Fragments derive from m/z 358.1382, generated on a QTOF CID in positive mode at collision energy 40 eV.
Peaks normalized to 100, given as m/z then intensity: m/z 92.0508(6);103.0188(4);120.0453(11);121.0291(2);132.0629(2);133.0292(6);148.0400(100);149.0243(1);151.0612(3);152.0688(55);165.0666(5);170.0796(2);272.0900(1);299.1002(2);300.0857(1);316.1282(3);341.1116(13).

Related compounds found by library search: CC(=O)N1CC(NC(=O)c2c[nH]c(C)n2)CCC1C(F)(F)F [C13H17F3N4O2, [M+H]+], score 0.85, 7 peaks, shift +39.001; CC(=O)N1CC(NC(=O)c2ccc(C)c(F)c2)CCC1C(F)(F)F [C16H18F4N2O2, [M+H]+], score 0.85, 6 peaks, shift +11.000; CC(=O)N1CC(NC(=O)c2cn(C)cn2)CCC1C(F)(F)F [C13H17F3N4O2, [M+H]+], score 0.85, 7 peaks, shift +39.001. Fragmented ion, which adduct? [M+H]+. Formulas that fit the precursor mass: C16H18F3N3O3 (+2.5 ppm), C15H23ClF3NO3 (-2.6 ppm), C13H19N5O7 (+6.9 ppm), C14H18ClF2N7 (+8.1 ppm), C15H26ClF2NO2S (-8.9 ppm); 76 CHNOPSFCl formulas within 10 ppm. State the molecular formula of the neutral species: C16H18F3N3O3. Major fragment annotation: 341.1116 C16H16F3N2O3+; 152.0688 C6H9F3N+; 151.0612 C6H8F3N+. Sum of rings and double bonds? 8. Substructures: amide, benzene ring, piperidine, trifluoromethyl. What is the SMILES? O=C(C)N1CC(NC(=O)c2cccc(C(N)=O)c2)CCC1C(F)(F)F.
